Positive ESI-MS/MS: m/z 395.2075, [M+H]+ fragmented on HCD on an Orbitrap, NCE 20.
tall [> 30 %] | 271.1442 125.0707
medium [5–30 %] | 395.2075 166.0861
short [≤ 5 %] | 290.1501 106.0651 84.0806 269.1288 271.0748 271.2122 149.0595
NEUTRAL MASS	394.2005
PRECURSOR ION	C22H27N4O3+
FRAGMENTS	271.1442 C16H19N2O2+; 166.0861 C9H12NO2+; 125.0707 C6H9N2O+
FORMULA	C22H26N4O3
RDBE	12
GROUPS	amide; lactam; benzene ring; piperidine; pyrimidine
SMILES	CCc1cnc(OC2CCN(C(=O)C3CC(=O)N(c4ccccc4)C3)CC2)nc1
